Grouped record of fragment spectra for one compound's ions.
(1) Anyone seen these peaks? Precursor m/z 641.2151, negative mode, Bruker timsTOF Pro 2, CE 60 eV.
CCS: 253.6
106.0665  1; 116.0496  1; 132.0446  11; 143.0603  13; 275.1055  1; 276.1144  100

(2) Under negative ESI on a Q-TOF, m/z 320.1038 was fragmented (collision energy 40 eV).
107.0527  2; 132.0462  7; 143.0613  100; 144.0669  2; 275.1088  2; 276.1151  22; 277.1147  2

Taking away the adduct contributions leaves 321.1112 from 641.2151 as [2M-H]-; 321.1111 from 320.1038 as [M-H]-.
{"formula": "C18H15N3O3", "fragments": "from the [2M-H]- precursor, 276.1144 C17H14N3O-, 143.0603 C9H7N2-, 132.0446 C8H6NO-", "name": "2-{3-[4-(1H-imidazol-1-yl)benzamido]phenyl}acetic acid", "smiles": "O=C(O)Cc1cccc(NC(=O)c2ccc(-n3ccnc3)cc2)c1"}
